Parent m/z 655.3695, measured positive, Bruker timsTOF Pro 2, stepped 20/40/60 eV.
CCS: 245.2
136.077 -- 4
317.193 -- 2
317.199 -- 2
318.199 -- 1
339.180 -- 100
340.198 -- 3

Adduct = [2M+Na]+
Formula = C17H24N4O2
Fragments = 339.180 C17H24N4NaO2+; 136.077 C8H10NO+
Groups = amide
Smiles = CCc1c(C(=O)NC2CCC(Cc3nnc(C)o3)C2)ccn1C
